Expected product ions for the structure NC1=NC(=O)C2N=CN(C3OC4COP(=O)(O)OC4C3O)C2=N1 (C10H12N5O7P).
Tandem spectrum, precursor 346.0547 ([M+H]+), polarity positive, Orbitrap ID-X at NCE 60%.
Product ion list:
	peak 110.0346 / 48 [C4H4N3O+]
	peak 128.0452 / 28
	peak 135.0299 / 90 [C5H3N4O+]
	peak 152.0565 / 999 [C5H6N5O+]
	peak 153.0405 / 198 [C5H5N4O2+]
